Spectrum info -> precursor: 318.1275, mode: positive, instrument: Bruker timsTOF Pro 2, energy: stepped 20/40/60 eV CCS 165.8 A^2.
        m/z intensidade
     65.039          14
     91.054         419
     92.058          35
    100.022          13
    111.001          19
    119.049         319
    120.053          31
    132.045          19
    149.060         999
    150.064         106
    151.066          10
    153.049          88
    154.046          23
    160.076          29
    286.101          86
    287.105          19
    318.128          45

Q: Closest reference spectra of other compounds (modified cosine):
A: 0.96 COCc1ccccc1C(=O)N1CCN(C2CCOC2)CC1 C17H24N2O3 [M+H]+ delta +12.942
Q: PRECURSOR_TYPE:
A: [M+H]+
Q: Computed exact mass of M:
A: 317.1198
Q: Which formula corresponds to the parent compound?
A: C16H19N3O2S
Q: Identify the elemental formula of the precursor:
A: C16H20N3O2S+
Q: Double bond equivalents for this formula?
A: 9
Q: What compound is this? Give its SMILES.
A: COCc1ccccc1C(=O)N1CCN(c2nccs2)CC1
